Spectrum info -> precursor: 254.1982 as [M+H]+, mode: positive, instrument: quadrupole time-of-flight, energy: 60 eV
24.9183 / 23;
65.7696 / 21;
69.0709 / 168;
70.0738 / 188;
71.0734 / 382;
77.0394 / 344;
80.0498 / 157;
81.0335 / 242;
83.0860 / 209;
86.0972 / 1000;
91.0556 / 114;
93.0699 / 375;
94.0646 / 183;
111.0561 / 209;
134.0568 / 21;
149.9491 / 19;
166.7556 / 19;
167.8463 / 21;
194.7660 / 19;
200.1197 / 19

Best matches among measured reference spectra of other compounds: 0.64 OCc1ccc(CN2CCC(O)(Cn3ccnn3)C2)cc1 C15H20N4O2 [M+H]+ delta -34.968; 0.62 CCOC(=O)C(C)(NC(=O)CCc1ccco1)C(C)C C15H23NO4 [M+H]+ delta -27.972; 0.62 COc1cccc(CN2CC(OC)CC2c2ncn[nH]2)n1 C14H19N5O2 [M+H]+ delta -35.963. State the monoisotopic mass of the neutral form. 253.1903. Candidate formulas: C9H24FN5O2 (-1.9 ppm), C12H23N5O (+2.6 ppm). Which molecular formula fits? C12H23N5O. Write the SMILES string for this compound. CC(C)C(C)NC(=O)Cn1nnnc1C(C)(C)C. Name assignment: 2-(5-tert-butyl-1H-1,2,3,4-tetrazol-1-yl)-N-(3-methylbutan-2-yl)acetamide.
